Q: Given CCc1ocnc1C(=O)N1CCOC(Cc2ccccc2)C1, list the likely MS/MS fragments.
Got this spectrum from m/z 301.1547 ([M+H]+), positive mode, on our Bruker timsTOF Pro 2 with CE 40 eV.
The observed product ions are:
68.014 3 C3H2NO+
91.055 18 C7H7+
115.055 10 C9H7+
117.071 23 C9H9+
123.056 11 C6H7N2O+
124.040 100 C6H6NO2+
167.083 7 C8H11N2O2+
168.066 5 C8H10NO3+
